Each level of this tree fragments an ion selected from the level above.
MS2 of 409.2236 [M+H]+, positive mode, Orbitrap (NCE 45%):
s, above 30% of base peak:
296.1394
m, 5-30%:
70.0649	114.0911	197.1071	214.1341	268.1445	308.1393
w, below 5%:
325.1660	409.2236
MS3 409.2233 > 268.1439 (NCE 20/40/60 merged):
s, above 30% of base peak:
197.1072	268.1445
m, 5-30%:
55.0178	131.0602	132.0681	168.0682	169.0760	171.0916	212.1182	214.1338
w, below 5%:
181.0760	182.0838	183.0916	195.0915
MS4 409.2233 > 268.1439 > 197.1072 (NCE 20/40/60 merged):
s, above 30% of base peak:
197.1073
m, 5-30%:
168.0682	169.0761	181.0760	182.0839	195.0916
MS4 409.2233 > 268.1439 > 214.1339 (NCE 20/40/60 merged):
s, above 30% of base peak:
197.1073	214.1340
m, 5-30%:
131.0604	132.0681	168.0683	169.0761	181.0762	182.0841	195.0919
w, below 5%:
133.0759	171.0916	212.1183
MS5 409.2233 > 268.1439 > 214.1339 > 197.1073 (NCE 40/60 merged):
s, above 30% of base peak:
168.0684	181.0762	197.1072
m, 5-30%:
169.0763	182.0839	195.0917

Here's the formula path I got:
C23H29N4O3+ -(C7H11NO2)-> C16H18N3O+ -(C3H5NO)-> C13H13N2+
C23H29N4O3+ -(C7H11NO2)-> C16H18N3O+ -(C3H2O)-> C13H16N3+ -(H3N)-> C13H13N2+
formula	C23H28N4O3
smiles	O=C(C1CC(=O)N(C2CCOCC2)C1)N1CCC(c2ccc3cccnc3n2)CC1
